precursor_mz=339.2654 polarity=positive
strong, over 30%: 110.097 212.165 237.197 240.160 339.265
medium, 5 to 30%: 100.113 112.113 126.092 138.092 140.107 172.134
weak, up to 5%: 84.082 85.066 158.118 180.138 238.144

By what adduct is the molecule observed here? [M+H]+. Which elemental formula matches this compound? C19H34N2O3. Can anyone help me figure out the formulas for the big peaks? 237.197 C14H25N2O+; 212.165 C12H22NO2+; 110.097 C7H12N+. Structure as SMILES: O=C(C1CCCN(CCOCC2CCCO2)C1)N1CCCCCC1. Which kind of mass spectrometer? Bruker timsTOF Pro 2. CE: 40 eV.
